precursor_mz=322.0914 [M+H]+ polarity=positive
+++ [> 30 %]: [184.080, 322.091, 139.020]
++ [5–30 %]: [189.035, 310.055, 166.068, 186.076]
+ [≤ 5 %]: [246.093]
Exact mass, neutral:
321.0835
Determine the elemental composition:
C16H16FNO3S
PRECURSOR_FORMULA:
C16H17FNO3S+
Which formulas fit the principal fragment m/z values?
189.035 C11H6FO2+; 166.068 C9H12NS+; 139.020 C7H4FO2+
Which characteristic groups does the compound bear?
amide, phenol, alcohol, benzene ring, pyrrolidine, thiophene, aryl fluoride
Inferred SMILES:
O=C(c1ccc(F)cc1O)N1CC(CO)C(c2ccsc2)C1
What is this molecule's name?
5-fluoro-2-[(3S,4R)-3-(hydroxymethyl)-4-(thiophen-3-yl)pyrrolidine-1-carbonyl]phenol
Which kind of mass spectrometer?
Bruker timsTOF Pro 2
Which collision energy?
20 eV
Collision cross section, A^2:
173.0
